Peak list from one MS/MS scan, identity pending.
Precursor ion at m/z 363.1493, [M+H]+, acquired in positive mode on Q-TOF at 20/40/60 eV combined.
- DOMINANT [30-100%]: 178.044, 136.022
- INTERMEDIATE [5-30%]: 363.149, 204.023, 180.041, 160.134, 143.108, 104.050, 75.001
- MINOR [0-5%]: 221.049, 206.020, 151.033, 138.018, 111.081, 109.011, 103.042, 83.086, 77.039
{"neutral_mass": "362.1413", "precursor_ion": "C17H23N4O3S+", "fragments": "204.023 C9H6N3OS+; 178.044 C8H8N3S+; 104.050 C7H6N+", "formula": "C17H22N4O3S", "rdbe": "9", "groups": "ester; methoxy; urea; benzene ring", "smiles": "CCC(CC)(CC(=O)OC)NC(=O)Nc1nc(-c2ccccc2)ns1"}
